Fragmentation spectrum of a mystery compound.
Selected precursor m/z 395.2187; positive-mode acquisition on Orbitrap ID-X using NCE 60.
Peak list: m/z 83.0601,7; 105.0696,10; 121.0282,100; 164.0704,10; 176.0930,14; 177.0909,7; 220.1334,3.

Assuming [M+H]+, what neutral mass results? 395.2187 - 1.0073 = 394.2114 Da.
Within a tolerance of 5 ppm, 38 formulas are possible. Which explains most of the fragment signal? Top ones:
C21H26N6O2 -0.8 ppm, 100%
C16H27ClN10 +1.4 ppm, 100%
C20H30N2O6 +2.6 ppm, 91%
C18H27FN6O3 -3.7 ppm, 100%
C19H31N4O3P -5.0 ppm, 91%
Candidates C21H26N6O2 and C16H27ClN10 share identical fragment coverage; final call C21H26N6O2 (-0.8 ppm, RDBE 12).
Peak-by-peak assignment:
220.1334 C13H18NO2+, loss of C8H9N5
177.0909 C11H13O2+, loss of C10H14N6
176.0930 C8H10N5+, loss of C13H17NO2
164.0704 C9H10NO2+, loss of C12H17N5
121.0282 C7H5O2+, loss of C14H22N6
105.0696 C8H9+, loss of C13H18N6O2
83.0601 C4H7N2+, loss of C17H20N4O2
Which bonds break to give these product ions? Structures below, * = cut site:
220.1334 *CCNC(=O)c1ccc(OCCCC)cc1
177.0909 *C(=O)c1ccc(OCCCC)cc1
176.0930 *Nc1cc(-n2ccnc2C)ncn1
121.0282 *Oc1ccc(C(*)=O)cc1
Match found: C21H26N6O2 / CCCCOc1ccc(C(=O)NCCNc2cc(-n3ccnc3C)ncn2)cc1
